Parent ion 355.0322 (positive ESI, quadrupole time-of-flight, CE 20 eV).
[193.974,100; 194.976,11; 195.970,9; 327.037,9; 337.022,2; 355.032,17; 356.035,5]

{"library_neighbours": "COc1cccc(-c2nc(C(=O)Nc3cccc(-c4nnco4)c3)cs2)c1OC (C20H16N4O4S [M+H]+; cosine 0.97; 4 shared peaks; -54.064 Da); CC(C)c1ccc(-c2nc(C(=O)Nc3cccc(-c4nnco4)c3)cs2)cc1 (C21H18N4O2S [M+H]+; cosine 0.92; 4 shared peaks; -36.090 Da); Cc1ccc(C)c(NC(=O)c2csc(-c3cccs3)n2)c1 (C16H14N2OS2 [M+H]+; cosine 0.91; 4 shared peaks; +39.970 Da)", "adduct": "[M+H]+", "formula": "C16H10N4O2S2", "precursor_ion": "C16H11N4O2S2+", "fragments": "327.037 C15H11N4OS2+; 193.974 C8H4NOS2+", "smiles": "O=C(Nc1cccc(-c2nnco2)c1)c1csc(-c2cccs2)n1", "name": "N-[3-(1,3,4-oxadiazol-2-yl)phenyl]-2-(thiophen-2-yl)-1,3-thiazole-4-carboxamide"}
